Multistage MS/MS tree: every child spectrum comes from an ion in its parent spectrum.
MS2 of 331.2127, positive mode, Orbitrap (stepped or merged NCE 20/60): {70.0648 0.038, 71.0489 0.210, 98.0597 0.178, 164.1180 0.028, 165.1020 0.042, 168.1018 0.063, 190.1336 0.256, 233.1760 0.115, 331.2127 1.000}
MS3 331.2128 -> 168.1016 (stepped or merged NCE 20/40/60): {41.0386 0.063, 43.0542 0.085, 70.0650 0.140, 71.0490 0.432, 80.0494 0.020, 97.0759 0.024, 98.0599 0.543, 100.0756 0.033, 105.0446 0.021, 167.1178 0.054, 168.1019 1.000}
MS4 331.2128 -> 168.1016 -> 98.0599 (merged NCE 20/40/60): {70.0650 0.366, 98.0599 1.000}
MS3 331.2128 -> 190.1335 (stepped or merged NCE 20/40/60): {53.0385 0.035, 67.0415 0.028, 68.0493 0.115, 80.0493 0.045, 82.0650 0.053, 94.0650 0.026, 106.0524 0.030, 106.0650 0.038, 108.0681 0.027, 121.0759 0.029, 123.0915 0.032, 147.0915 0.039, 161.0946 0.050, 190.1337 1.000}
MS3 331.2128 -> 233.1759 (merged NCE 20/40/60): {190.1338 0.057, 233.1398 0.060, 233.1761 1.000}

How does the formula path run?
C18H27N4O2+ -(C9H13N3)-> C9H14NO2+ -(C4H6O)-> C5H8NO+
C18H27N4O2+ -(C7H11NO2)-> C11H16N3+
C18H27N4O2+ -(C5H6O2)-> C13H21N4+
Q: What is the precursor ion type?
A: [M+H]+
Q: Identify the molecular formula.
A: C18H26N4O2
Q: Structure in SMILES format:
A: Cc1nc(C2CC2)nc(N2CCN(C(=O)C3CCCO3)CC2)c1C
